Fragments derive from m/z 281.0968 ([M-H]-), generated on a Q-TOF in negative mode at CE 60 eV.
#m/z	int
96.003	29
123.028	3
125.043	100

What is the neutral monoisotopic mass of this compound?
282.1038
Formula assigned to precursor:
C13H17N2O3S-
Can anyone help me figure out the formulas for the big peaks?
96.003 C5H4S-
Assign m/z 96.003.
C5H4S-
Loss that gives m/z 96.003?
C8H13N2O3
What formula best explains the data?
C13H18N2O3S
Unsaturation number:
6
Groups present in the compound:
carboxylic acid, amide, thiazole
Putative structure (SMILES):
CC(C(=O)O)N(C)C(=O)c1scnc1C1CCCC1
Name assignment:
2-[1-(4-cyclopentyl-1,3-thiazol-5-yl)-N-methylformamido]propanoic acid
